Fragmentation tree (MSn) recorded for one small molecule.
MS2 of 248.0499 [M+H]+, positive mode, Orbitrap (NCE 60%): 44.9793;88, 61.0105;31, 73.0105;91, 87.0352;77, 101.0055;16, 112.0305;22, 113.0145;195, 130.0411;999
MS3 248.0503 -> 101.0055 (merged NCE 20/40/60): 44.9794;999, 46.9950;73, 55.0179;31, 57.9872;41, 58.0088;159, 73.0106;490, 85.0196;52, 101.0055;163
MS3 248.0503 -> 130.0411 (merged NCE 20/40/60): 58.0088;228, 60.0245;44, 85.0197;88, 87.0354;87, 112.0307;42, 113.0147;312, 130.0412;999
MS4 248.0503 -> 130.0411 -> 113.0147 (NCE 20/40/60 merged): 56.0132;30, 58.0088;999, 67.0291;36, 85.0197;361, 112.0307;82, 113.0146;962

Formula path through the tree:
C8H11FN3O3S+ -(C4H6FN3O2)-> C4H5OS+
C8H11FN3O3S+ -(C4H6O2S)-> C4H5FN3O+ -(H3N)-> C4H2FN2O+
- Give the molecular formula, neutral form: C8H10FN3O3S
- What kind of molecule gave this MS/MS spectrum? Nucleoside and nucleotide analogues / 3-thia pyrimidine nucleosides
- Write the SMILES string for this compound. Nc1nc(=O)n(C2CSC(CO)O2)cc1F
- What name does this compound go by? Emtricitabine
